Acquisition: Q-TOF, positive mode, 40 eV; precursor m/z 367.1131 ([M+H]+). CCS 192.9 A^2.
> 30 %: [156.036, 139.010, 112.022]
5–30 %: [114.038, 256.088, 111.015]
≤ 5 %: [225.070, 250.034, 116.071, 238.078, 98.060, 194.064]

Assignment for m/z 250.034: C12H9FNO2S+. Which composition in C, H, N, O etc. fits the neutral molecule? C17H19FN2O4S. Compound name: 2-[(4-fluorophenoxy)methyl]-N-[3-(hydroxymethyl)oxolan-3-yl]-4-methyl-1,3-thiazole-5-carboxamide. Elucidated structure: Cc1nc(COc2ccc(F)cc2)sc1C(=O)NC1(CO)CCOC1.
